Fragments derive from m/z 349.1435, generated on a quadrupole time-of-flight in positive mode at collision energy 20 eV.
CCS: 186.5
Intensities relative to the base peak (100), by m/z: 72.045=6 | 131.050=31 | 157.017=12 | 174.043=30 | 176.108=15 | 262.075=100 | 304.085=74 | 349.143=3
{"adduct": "[M+H]+", "formula": "C17H21ClN4O2", "groups": "amide; benzene ring; pyrazole; aryl chloride", "smiles": "Cc1c(Cl)c(C(=O)NC(CC(=O)N(C)C)c2ccccc2)nn1C", "name": "3-[(4-chloro-1,5-dimethyl-1H-pyrazol-3-yl)formamido]-N,N-dimethyl-3-phenylpropanamide"}
